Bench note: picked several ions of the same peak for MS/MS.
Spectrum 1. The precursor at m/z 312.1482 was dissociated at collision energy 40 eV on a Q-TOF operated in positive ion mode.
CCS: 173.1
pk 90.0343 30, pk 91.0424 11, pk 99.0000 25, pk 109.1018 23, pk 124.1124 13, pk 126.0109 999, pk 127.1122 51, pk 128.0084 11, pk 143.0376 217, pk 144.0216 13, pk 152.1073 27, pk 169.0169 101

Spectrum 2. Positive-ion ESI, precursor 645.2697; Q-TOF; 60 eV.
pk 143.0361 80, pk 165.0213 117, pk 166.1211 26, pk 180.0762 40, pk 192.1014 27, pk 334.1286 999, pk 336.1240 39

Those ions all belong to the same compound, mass 311.1409 from 312.1482 as [M+H]+; 311.1402 from 645.2697 as [2M+Na]+.
Question: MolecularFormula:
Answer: C15H22ClN3O2
Question: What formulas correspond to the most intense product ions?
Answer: from the [2M+Na]+ precursor, 334.1286 C15H22ClN3NaO2+; 143.0361 C6H8ClN2+
Question: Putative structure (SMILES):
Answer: O=C(NCCCC1CCCCO1)NCc1ccc(Cl)cn1
